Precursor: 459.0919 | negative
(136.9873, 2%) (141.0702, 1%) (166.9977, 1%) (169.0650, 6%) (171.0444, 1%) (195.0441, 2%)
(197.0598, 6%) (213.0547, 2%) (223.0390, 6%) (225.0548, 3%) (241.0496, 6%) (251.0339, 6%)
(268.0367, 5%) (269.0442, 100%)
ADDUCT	[M-H]-
FORMULA	C22H20O11
FRAGMENTS	269.0442 C15H9O5-; 268.0367 C15H8O5-; 251.0339 C15H7O4-; 241.0496 C14H9O4-; 223.0390 C14H7O3-
CLASS	Phenylpropanoids and polyketides / Flavonoids
SMILES	COC(=O)C1OC(Oc2cc3oc(-c4ccccc4)cc(=O)c3c(O)c2O)C(O)C(O)C1O
NAME	Baicalin methyl ester
MAIN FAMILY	Lamiaceae
INSTRUMENT	Orbitrap ID-X
COLLISION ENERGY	NCE 60%
